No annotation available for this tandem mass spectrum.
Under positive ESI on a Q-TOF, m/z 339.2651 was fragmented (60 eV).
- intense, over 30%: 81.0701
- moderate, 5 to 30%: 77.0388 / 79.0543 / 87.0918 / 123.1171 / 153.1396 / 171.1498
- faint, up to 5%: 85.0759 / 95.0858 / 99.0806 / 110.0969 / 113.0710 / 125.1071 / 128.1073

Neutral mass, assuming [M+H]+: 339.2651 - 1.0073 = 338.2578 Da.
At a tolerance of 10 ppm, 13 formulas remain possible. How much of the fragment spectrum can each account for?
C12H34N8OS +0.6 ppm, 20%
C19H34N2O3 +2.6 ppm, 100%
C17H31FN6 -4.7 ppm, 86%
C13H35N6O2P +5.7 ppm, 20%
C24H34O -9.3 ppm, 71%
On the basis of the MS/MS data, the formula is C19H34N2O3 (+2.6 ppm; 4 rings and double bonds).
Interpreting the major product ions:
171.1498 C9H19N2O+, loss of C10H16O2
153.1396 C9H17N2+, loss of C10H18O3
123.1171 C9H15+, loss of C10H20N2O3
87.0918 C4H11N2+, loss of C15H24O3
81.0701 C6H9+, loss of C13H26N2O3
79.0543 C6H7+, loss of C13H28N2O3
77.0388 C6H5+, loss of C13H30N2O3
The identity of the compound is CCC(C(=O)N1CCN(C2CCCC2O)CC1)C1(O)CCCCC1, formula C19H34N2O3.
